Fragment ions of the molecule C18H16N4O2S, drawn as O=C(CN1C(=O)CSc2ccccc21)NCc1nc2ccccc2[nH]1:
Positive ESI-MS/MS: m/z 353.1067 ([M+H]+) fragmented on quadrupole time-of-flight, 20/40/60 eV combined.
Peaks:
(109.0112,8) = C6H5S+;
(117.0578,38) = C8H7N+;
(131.0608,28) = C8H7N2+;
(148.0875,20) = C8H10N3+;
(150.0378,100) = C8H8NS+;
(178.0326,26) = C9H8NOS+;
(206.0275,21) = C10H8NO2S+;
(353.1074,47) = C18H17N4O2S+
